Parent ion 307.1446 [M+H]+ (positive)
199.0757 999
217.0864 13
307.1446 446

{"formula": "C19H18N2O2", "groups": "ketone; aniline nitrogen; benzene ring", "smiles": "Nc1ccccc1NC1=C2C(=O)c3ccccc3OC2CCC1", "instrument": "Orbitrap ID-X", "collision_energy": "NCE 20"}
